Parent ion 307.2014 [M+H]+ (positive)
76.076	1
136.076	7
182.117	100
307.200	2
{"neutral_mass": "306.1943", "formula": "C17H26N2O3", "groups": "urea; benzene ring", "smiles": "CCOCCOc1ccccc1NC(=O)NC1CCCCC1", "instrument": "Orbitrap ID-X", "collision_energy": "NCE 15%"}
